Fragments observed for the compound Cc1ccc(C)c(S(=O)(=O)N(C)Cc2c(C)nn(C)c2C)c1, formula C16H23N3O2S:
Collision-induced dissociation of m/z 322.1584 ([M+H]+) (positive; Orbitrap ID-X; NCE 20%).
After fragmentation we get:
tall at m/z 322.158 [C16H24N3O2S+] 212.074 [C10H14NO2S+].
medium at m/z 169.032 [C8H9O2S+] 123.091 [C7H11N2+].
short at m/z 119.086 123.081.
